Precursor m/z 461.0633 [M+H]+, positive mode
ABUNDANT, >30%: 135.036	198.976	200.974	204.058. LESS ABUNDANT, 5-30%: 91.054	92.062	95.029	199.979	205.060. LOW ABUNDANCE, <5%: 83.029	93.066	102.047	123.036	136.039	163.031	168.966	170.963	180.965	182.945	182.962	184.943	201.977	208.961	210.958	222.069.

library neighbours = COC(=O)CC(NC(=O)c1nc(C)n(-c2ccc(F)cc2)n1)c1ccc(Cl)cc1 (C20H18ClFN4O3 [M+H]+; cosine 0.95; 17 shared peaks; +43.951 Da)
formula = C20H18BrFN4O3
diagnostic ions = 91.054 = benzyl/tropylium
smiles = COC(=O)CC(NC(=O)c1nc(C)n(-c2ccc(F)cc2)n1)c1ccc(Br)cc1
name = methyl 3-(4-bromophenyl)-3-{[1-(4-fluorophenyl)-5-methyl-1H-1,2,4-triazol-3-yl]formamido}propanoate
instrument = Bruker timsTOF Pro 2
collision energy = 60 eV
ccs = 208.2
